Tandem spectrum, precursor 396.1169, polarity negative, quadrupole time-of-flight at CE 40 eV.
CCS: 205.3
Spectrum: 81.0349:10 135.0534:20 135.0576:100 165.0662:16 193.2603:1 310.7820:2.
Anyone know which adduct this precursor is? [M-H]-
Which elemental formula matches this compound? C18H18F3N3O4
What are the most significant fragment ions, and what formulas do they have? 165.0662 C8H9N2O2-
Q: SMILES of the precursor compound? CC(NC(=O)Cn1cnc2c(c1=O)COCC2)c1ccc(OC(F)(F)F)cc1
